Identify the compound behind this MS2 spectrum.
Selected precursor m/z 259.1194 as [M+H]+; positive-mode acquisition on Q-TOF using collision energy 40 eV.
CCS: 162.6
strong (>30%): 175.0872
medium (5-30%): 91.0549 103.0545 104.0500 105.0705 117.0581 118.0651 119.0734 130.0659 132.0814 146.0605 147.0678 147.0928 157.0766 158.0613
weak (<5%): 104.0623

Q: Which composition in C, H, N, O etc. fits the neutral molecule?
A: C13H14N4O2
Q: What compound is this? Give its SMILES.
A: Cc1noc(CNc2ccc3c(c2)CCNC3=O)n1
